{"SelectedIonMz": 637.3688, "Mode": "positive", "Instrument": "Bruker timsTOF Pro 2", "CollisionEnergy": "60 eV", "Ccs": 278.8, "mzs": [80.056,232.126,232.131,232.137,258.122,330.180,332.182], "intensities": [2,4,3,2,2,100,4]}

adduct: [2M+Na]+
formula: C16H25N3O3
smiles: CCOC1CC(NCC(=O)Nc2cc(C)on2)C12CCCC2
